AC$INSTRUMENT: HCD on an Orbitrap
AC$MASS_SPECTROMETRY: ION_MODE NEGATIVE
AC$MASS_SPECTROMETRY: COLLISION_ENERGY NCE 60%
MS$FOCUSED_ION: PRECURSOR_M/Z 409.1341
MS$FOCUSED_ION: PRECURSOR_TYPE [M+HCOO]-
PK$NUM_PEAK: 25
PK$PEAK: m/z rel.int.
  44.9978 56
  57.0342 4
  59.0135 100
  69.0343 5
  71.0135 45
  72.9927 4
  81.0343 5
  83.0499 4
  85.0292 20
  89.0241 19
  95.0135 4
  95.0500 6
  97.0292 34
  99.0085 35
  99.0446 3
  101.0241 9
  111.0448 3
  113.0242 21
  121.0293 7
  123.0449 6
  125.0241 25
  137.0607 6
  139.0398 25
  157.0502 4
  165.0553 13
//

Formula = C15H24O10
Name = Harpagide
Smiles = CC1(O)CC(O)C2(O)C=COC(OC3OC(CO)C(O)C(O)C3O)C12
